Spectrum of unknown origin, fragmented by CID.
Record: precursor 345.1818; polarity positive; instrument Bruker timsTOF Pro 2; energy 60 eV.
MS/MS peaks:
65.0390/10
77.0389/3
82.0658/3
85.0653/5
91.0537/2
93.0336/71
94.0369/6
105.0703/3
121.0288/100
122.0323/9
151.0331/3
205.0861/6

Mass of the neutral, [M+H]+ basis: 345.1818 - 1.0073 = 344.1745 Da
Filtering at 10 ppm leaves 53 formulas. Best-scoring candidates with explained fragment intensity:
C16H25FN2O5 -0.7 ppm, 97%
C19H24N2O4 +2.7 ppm, 98%
C13H25N6O3P +5.7 ppm, 98%
C12H21FN8O3 +7.1 ppm, 98%
Parsimony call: C19H24N2O4 (+2.7 ppm, RDBE 9) beats C13H25N6O3P, which covers the fragments equally but needs more heteroatom kinds.
Peak-by-peak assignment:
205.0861 C12H13O3+, loss of C7H12N2O
121.0288 C7H5O2+, loss of C12H20N2O2
93.0336 C6H5O+, loss of C13H20N2O3
85.0653 C5H9O+, loss of C14H16N2O3
65.0390 C5H5+, loss of C14H20N2O4
Structural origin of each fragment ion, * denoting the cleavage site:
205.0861 *C(=O)c1cccc(OCC2CCCO2)c1
121.0288 *Oc1cccc(C(*)=O)c1
93.0336 *Oc1cccc(*)c1
85.0653 *CC1CCCO1
Formula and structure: C19H24N2O4; O=C1CC2CCC(CN1)N2C(=O)c1cccc(OCC2CCCO2)c1
